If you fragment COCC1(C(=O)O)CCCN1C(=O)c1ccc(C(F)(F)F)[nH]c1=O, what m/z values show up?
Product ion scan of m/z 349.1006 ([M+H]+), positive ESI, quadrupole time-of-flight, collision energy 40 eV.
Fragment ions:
82.0654  7.0
98.0607  3.3
113.0836  3.2
114.0920  34.5
162.0172  5.9
190.0119  100.0
271.0694  3.4
317.0752  4.9
Ion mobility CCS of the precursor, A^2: 171.0
